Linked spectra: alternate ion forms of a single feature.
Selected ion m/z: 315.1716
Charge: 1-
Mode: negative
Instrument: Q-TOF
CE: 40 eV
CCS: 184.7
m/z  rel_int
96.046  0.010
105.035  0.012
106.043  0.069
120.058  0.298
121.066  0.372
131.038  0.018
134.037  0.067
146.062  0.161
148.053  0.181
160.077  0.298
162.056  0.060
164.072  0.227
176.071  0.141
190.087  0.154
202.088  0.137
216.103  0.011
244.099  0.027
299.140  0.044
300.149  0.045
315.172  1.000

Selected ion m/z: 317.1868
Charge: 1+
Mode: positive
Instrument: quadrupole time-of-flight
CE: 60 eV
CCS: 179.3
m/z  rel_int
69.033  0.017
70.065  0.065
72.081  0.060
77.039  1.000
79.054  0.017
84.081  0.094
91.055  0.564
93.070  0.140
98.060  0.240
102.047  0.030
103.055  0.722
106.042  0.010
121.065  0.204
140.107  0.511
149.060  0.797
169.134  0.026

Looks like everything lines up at 316.1789 from 315.1716 as [M-H]-; 316.1795 from 317.1868 as [M+H]+ neutral.
1. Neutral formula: C18H24N2O3
2. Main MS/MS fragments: from the [M+H]+ precursor, 149.060 C9H9O2+, 140.107 C8H14NO+, 103.055 C8H7+, 91.055 C7H7+, 77.039 C6H5+
3. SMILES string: O=C(c1ccc(O)c(CC)c1)N1CCC(C(=O)N2CCCC2)C1
